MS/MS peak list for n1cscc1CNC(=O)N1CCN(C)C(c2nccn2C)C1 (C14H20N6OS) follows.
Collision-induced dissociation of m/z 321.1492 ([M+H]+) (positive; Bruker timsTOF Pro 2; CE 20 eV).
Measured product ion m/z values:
321.1495 39 C14H21N6OS+
241.0936 4
239.0965 69 C10H15N4OS+
207.1245 8 C10H15N4O+
181.1455 100 C9H17N4+
141.0125 4 C5H5N2OS+
99.0924 23 C5H11N2+
83.0606 35 C4H7N2+
